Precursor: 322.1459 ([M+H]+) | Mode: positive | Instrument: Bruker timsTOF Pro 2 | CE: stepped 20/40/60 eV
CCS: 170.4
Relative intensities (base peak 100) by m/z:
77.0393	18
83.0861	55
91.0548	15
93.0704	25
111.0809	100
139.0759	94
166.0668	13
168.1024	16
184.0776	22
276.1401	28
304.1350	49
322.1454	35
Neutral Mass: 321.1376
Fragments: 304.1350 C17H19FNO3+; 276.1401 C16H19FNO2+; 139.0759 C8H11O2+; 111.0809 C7H11O+; 83.0861 C6H11+
Formula: C17H20FNO4
Groups: carboxylic acid; amide; benzene ring; aryl fluoride
Smiles: O=C(O)C(CNC(=O)C12CCCC1OCC2)c1ccc(F)cc1
